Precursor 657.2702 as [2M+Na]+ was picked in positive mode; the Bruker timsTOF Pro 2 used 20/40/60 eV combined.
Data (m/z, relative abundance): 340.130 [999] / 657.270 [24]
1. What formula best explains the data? C14H16FN7O
